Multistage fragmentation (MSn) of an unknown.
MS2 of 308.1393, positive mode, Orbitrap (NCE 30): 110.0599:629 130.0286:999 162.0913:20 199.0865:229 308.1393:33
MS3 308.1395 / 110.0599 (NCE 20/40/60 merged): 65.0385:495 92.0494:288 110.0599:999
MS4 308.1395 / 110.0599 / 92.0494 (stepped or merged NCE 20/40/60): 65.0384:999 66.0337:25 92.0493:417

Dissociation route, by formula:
C18H18N3O2+, minus C12H10N2O gives C6H8NO+, minus H2O gives C6H6N+
{"adduct": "[M+H]+", "formula": "C18H17N3O2", "smiles": "Cc1cccc(OC2CCN(C(=O)c3ccc(C#N)cc3)C2)n1"}
